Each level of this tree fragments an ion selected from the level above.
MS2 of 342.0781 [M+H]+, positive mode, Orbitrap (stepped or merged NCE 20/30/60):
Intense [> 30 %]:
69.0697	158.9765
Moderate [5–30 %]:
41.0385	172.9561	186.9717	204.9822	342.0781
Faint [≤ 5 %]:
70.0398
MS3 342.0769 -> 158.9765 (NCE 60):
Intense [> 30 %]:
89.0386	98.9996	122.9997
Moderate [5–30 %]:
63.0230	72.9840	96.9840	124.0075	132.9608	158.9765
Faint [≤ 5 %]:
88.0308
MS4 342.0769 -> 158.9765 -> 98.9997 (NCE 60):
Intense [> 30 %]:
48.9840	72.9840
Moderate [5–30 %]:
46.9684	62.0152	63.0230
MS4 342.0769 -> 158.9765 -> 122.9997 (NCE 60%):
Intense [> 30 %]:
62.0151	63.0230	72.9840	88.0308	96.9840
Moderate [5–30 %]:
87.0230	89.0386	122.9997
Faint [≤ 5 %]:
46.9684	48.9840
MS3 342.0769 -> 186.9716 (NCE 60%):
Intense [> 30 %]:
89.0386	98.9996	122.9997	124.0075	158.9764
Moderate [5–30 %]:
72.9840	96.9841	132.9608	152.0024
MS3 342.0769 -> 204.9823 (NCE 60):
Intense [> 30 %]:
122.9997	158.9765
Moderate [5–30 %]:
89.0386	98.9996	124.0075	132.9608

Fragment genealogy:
C15H18Cl2N3O2+ -(C8H13N3O2)-> C7H5Cl2+ -(C2HCl)-> C5H4Cl+
C15H18Cl2N3O2+ -(C8H13N3O2)-> C7H5Cl2+ -(ClH)-> C7H4Cl+
C15H18Cl2N3O2+ -(C7H13N3O)-> C8H5Cl2O+
C15H18Cl2N3O2+ -(C7H11N3)-> C8H7Cl2O2+
{"formula": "C15H17Cl2N3O2", "smiles": "CCCC1COC(Cn2cncn2)(c2ccc(Cl)cc2Cl)O1", "name": "Propiconazole"}
